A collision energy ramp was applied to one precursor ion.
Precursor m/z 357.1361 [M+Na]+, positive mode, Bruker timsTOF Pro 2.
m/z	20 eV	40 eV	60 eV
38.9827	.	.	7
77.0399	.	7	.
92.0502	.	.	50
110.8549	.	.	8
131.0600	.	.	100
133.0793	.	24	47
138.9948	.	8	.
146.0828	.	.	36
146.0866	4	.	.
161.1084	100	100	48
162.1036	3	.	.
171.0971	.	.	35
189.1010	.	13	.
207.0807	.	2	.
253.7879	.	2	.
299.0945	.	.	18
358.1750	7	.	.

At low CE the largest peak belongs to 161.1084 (C10H13N2+); by high CE, 131.0600 (C8H7N2+) is largest.
formula	C16H22N4O2S
smiles	CCN1CCN(S(=O)(=O)c2c(C)nn(C)c2C)c2ccccc21
name	1-ethyl-4-[(1,3,5-trimethyl-1H-pyrazol-4-yl)sulfonyl]-1,2,3,4-tetrahydroquinoxaline
